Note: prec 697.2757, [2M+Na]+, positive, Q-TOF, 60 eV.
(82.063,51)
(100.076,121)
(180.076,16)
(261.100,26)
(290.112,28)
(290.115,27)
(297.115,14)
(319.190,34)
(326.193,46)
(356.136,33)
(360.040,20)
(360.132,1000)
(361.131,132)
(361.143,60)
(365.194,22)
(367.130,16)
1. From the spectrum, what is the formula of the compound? C19H19N3O3
2. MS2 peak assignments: 360.132 C19H19N3NaO3+, 100.076 C5H10NO+
3. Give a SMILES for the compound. C1COCCC1(NC(=O)Cc1cccc2ccccc12)c1ncon1
4. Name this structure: 2-(naphthalen-1-yl)-N-[4-(1,2,4-oxadiazol-3-yl)oxan-4-yl]acetamide
